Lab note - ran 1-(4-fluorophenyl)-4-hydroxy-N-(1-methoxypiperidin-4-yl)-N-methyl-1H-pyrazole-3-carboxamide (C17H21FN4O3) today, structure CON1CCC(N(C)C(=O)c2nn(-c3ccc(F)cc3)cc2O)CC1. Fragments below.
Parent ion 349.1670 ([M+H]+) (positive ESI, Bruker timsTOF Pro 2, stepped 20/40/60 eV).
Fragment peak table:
{"mz_values": [67.042,80.050,82.065,84.081,85.065,86.060,95.030,114.092,122.041,205.042,236.084,349.167],
 "intensity_values": [46,128,606,75,33,123,44,1000,89,236,46,249],
 "assignment": ["C4H5N+","C5H6N+","C5H8N+","C5H10N+","C5H9O+","C4H8NO+","C6H4F+","C6H12NO+","","C10H6FN2O2+","C11H11FN3O2+","C17H22FN4O3+"]}
CCS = 184.1
